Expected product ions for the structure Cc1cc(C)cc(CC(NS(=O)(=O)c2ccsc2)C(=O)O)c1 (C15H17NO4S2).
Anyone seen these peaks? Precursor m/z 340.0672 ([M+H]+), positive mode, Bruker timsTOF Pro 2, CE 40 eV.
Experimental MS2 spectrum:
strong (>30%): 239.119
medium (5-30%): 106.065 146.958 211.086
Collision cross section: 180.2
